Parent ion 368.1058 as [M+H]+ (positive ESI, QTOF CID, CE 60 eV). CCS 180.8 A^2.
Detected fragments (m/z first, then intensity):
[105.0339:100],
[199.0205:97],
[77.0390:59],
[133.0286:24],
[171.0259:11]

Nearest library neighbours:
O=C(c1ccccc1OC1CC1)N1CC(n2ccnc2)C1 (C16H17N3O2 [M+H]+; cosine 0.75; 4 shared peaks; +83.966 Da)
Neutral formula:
C16H15F2N3O5
Total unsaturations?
10
Compound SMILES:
Cc1noc(C2COCCN2C(=O)c2ccc3c(c2C)OC(F)(F)O3)n1
